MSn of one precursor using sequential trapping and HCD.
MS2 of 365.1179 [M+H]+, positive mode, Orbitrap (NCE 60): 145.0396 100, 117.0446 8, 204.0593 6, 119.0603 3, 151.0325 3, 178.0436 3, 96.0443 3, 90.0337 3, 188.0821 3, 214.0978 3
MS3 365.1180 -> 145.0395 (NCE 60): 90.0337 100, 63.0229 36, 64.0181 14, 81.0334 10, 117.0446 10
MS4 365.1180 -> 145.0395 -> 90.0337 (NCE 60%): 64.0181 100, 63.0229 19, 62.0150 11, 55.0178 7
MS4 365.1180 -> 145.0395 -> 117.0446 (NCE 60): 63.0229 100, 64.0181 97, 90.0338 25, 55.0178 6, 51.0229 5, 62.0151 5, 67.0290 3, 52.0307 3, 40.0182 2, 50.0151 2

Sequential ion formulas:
C18H17N6OS+ -(C10H12N4S)-> C8H5N2O+ -(C2HNO)-> C6H4N+
C18H17N6OS+ -(C10H12N4S)-> C8H5N2O+ -(CO)-> C7H5N2+
{"formula": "C18H16N6OS", "smiles": "O=C(c1cnc2ccccn12)N1CCN(c2ncnc3ccsc23)CC1"}
